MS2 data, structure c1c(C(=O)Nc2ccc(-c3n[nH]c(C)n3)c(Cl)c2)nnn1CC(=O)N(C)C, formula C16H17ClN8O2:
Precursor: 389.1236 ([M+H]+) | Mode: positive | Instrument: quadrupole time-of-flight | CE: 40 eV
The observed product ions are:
strong (>30%): 219.044 235.039 [C10H8ClN4O+] 260.070 [C12H11ClN5+]
medium (5-30%): 86.061 [C4H8NO+] 115.087 193.042 205.053 208.052 209.059 261.062 288.065 [C13H11ClN5O+]
weak (<5%): 163.006 [C8H4ClN2+] 178.018 [C8H5ClN3+] 221.060 233.057 246.054 [C11H9ClN5+] 252.089 [C13H10N5O+] 259.039 273.043 316.060
